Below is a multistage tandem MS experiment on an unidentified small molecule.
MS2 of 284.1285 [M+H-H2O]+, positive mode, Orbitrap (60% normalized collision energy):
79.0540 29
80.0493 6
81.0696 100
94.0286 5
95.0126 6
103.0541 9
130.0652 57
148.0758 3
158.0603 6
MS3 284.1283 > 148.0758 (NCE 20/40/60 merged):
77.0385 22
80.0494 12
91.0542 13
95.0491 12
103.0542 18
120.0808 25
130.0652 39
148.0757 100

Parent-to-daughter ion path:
C17H18NO3+ -(C8H8O2)-> C9H10NO+
Question: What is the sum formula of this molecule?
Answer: C17H19NO4
Question: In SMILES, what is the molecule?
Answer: O=C(NCC(O)c1ccc(-c2ccco2)o1)C1CC=CCC1
